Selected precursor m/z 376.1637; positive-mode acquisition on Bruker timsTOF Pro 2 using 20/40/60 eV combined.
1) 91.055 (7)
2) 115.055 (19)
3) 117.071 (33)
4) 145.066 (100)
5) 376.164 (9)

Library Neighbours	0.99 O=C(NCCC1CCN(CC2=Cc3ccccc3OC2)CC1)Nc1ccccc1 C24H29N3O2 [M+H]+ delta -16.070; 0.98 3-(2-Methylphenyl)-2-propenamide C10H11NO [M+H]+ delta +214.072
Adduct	[M+H]+
Formula	C20H20F3N3O
Rdbe	11
Smiles	O=C(c1cccc2c1CCC2)N1CCN(c2ccc(C(F)(F)F)cn2)CC1
